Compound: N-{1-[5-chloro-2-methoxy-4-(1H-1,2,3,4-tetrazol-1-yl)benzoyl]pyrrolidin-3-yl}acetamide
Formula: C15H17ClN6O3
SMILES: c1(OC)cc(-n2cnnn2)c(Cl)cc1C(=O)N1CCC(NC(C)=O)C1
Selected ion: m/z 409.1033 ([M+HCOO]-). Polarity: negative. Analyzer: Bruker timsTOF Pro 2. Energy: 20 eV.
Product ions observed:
strong (>30%): 335.091 363.097 [C15H16ClN6O3-]
medium (5-30%): 349.082 [C14H14ClN6O3-]
weak (<5%): 165.993 181.020 192.981 299.115 409.104
CCS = 188.3
